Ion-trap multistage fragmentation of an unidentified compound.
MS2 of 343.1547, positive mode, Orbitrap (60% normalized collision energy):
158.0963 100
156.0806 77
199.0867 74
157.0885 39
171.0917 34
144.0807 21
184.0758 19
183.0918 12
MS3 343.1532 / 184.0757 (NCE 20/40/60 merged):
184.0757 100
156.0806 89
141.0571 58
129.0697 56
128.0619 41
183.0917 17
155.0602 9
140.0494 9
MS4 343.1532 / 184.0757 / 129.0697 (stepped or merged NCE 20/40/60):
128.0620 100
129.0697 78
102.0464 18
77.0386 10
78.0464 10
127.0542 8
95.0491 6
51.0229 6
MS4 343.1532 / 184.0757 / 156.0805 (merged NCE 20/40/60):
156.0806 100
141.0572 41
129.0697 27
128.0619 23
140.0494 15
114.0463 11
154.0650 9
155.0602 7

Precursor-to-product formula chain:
C21H19N4O+, minus C9H9N3 gives C12H10NO+, minus C2HNO gives C10H9+
C21H19N4O+, minus C9H9N3 gives C12H10NO+, minus CO gives C11H10N+
Adduct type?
[M+H]+
MolecularFormula:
C21H18N4O
Q: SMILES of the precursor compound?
Cc1ccc2nc(C)c(C(=O)NN=Cc3c[nH]c4ccccc34)cc2c1
